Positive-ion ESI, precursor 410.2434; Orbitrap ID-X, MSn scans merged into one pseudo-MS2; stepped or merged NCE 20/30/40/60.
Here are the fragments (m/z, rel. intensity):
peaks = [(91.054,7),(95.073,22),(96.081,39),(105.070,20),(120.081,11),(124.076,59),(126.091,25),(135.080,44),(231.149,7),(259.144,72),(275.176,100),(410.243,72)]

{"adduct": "[M+H]+", "formula": "C24H31N3O3", "groups": "amide; methoxy; tertiary amine; benzene ring; piperidine", "smiles": "COc1ccc(CCNC(=O)C2CCN(CC(=O)Nc3ccc(C)cc3)CC2)cc1"}
